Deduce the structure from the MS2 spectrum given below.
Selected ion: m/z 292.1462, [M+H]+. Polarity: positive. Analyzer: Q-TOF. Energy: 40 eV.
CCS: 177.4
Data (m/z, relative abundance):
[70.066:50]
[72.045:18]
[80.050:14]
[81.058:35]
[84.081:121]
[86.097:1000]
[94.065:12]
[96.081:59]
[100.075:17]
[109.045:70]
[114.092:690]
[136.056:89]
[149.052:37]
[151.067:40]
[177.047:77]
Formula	C15H18FN3O2
Smiles	n1oc(C2CN(C)CC(C)O2)nc1-c1ccc(C)c(F)c1
